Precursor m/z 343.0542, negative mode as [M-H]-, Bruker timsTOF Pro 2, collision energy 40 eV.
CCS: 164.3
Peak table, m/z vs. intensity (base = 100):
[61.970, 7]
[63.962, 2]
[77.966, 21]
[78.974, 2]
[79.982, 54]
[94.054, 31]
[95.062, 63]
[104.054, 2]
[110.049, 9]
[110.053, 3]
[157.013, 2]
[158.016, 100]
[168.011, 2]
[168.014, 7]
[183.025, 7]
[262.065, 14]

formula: C12H16N4O4S2
smiles: Cc1n[nH]c(C)c1S(=O)(=O)Nc1ccc(CS(N)(=O)=O)cc1
